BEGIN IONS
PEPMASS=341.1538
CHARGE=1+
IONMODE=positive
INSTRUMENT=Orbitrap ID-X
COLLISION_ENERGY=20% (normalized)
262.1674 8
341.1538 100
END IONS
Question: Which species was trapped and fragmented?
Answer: [M+H]+
Question: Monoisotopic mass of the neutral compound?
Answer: 340.1470
Question: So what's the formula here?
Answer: C17H20N6S
Question: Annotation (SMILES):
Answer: Cc1cc(N2CC3CN(c4nccs4)CC3C2)n2nc(C)cc2n1
